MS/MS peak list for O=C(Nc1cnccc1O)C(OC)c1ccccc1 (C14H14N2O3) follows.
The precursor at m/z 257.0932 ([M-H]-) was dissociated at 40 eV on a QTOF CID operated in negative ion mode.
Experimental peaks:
large, 30-100% | 109.0407 [C5H5N2O-]
medium, 5-30% | 135.0201 [C6H3N2O2-]; 108.0329 [C5H4N2O-]
small, 0-5% | 119.0252 [C6H3N2O-]
CCS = 161.8
